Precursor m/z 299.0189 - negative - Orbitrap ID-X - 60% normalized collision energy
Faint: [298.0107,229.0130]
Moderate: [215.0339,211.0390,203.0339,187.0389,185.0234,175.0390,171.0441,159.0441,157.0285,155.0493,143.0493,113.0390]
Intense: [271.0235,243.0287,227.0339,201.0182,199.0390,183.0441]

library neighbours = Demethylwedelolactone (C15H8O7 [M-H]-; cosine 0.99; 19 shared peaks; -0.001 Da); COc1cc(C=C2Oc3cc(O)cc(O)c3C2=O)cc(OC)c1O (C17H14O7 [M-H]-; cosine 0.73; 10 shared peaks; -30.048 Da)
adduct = [M-H]-
formula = C15H8O7
fragments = 271.0235 C14H7O6-
neutral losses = CO (carbon monoxide) to 271.0235
smiles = c12cc(O)c(O)cc1oc1c3cc(O)cc(O)c3oc(=O)c21
name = Isodemethylwedelolactone
